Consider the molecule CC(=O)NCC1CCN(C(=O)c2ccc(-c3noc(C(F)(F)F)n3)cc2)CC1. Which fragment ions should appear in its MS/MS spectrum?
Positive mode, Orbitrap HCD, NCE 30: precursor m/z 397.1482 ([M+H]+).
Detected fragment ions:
mz,intensity
98.096,95
139.123,4
241.022,100
338.111,4
355.137,6
397.148,7
